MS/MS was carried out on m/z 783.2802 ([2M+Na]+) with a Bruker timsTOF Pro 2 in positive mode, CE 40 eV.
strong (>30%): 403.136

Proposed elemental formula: C18H19F3N4O2.
